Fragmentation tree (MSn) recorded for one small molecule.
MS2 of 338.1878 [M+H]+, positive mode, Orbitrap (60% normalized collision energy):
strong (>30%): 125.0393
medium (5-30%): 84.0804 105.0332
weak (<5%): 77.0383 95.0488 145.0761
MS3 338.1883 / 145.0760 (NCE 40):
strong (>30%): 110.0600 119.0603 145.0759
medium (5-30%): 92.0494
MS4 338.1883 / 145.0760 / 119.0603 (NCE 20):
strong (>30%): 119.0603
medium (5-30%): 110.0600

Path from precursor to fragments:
C17H25FN3O3+, minus C8H16FNO3 gives C9H9N2+, minus C2H2 gives C7H7N2+
Formula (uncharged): C17H24FN3O3
Structure, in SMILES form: CCOc1ccc(CNC(=O)N2CCCC(C(=O)NC)C2)cc1F
